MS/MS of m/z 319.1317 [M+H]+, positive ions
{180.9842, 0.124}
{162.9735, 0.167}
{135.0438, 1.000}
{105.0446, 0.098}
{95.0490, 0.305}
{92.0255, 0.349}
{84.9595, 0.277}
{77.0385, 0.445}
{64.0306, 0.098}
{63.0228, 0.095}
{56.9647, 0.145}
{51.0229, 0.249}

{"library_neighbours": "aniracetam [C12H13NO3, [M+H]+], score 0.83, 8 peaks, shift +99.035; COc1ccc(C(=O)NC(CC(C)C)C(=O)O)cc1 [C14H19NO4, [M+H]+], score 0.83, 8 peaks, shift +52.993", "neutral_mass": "318.1256", "candidate_formulas": "C12H24ClFO6 (-0.4 ppm), C16H19ClN4O (-1.0 ppm), C8H21Cl2FN8 (-1.9 ppm), C21H18O3 (-3.7 ppm), C14H23O6P (+3.8 ppm); 28 CHNOPSFCl formulas within 5 ppm", "formula": "C21H18O3", "rdbe": "13", "groups": "ester, methoxy, benzene ring", "smiles": "COc1ccccc1C(=O)Oc1ccc(-c2ccc(C)cc2)cc1", "instrument": "Orbitrap ID-X, MSn scans merged into one pseudo-MS2", "collision_energy": "NCE 15/20/40/60 merged"}
